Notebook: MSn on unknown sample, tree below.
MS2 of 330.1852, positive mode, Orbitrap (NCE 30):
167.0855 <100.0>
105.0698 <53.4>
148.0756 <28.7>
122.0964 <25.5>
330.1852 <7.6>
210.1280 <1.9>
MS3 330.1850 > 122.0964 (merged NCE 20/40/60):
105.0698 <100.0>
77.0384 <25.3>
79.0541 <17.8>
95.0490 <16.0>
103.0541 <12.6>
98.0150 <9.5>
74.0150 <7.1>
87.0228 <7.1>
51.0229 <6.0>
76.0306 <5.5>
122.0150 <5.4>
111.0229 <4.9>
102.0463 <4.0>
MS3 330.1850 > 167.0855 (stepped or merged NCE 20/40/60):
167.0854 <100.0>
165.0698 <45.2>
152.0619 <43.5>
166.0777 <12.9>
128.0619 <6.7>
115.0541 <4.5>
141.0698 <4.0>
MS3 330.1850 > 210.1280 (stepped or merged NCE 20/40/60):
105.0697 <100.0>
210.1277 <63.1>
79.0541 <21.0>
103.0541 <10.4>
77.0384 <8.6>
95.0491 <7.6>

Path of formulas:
C23H24NO+ -(C15H12O)-> C8H12N+
C23H24NO+ -(C10H13NO)-> C13H11+
C23H24NO+ -(C8H8O)-> C15H16N+
Question: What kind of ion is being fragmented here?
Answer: [M+H]+
Question: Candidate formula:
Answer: C23H23NO
Question: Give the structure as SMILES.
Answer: O=C(CC(c1ccccc1)c1ccccc1)NCCc1ccccc1
